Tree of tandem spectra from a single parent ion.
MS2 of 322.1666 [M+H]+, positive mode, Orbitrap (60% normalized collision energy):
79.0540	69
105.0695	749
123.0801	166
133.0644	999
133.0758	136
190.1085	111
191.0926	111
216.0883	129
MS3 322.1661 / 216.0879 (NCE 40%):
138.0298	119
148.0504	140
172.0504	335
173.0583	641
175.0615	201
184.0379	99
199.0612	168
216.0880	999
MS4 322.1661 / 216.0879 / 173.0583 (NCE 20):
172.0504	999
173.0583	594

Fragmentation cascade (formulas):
C18H20N5O+, minus C8H10 gives C10H10N5O+, minus CH3N2 gives C9H7N3O+
Question: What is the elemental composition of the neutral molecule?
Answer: C18H19N5O
Question: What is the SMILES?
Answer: Cc1ccc(C)c(C(=O)Nc2cnc(-n3nc(C)cc3C)nc2)c1
